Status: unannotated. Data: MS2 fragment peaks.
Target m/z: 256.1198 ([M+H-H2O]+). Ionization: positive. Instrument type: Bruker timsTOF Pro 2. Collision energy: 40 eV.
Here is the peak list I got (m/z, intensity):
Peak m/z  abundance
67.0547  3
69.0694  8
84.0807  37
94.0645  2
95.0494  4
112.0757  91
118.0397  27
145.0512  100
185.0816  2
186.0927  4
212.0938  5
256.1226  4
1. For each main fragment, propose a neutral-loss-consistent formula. 212.0938 C11H10N5+, 145.0512 C7H5N4+, 118.0397 C6H4N3+, 112.0757 C6H10NO+, 95.0494 C6H7O+, 84.0807 C5H10N+, 69.0694 C5H9+
2. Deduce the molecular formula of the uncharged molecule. C13H15N5O2
3. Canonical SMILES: CC1NC(=O)CCC1NC(=O)c1ccc2nc[nH]c2n1
